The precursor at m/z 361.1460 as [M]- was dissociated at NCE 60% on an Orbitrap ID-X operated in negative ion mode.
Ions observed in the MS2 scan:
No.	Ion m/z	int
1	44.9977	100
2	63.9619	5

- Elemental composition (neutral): C18H23N3O3S
- Elemental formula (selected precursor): C18H23N3O3S-
